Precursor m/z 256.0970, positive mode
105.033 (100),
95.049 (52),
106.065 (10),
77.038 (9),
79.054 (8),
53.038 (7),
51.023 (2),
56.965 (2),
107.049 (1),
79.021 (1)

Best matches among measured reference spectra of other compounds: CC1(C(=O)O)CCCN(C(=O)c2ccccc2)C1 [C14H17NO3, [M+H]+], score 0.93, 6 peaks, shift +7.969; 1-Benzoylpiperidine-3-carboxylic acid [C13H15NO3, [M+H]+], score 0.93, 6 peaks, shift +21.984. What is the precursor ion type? [M+H]+. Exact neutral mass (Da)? 255.0895. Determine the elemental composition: C15H13NO3. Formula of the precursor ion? C15H14NO3+. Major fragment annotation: 106.065 C7H8N+, 105.033 C7H5O+, 77.038 C6H5+. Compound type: Benzene and substituted derivatives / Benzoic acids and derivatives. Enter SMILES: O=C(NC(C(=O)O)c1ccccc1)c1ccccc1. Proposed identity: (R)-2-Benzamido-2-phenylacetic acid. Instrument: Orbitrap ID-X. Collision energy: NCE 60.
